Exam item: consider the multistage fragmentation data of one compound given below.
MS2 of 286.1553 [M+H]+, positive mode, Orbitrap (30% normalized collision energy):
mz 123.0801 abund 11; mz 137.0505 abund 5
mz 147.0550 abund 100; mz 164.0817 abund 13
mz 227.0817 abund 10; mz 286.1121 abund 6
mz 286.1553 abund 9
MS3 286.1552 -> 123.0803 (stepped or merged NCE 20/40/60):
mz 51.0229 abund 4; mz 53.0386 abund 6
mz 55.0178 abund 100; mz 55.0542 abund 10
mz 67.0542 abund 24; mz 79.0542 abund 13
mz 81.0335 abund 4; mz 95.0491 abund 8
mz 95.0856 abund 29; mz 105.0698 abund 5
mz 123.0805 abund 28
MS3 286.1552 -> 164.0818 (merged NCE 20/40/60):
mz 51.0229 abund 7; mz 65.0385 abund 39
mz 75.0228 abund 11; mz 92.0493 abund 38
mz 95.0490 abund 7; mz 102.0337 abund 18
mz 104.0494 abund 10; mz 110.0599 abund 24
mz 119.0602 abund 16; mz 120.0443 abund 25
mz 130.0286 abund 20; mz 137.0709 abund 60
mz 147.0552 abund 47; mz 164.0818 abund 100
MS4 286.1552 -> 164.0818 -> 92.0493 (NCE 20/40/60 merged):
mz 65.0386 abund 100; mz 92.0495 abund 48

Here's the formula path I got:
C16H20N3O2+ -(C8H9N3O)-> C8H11O+
C16H20N3O2+ -(C8H10O)-> C8H10N3O+ -(C2H4N2O)-> C6H6N+
1. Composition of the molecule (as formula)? C16H19N3O2
2. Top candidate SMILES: Nc1noc2cc(CNC(=O)C3CC34CCCC4)ccc12
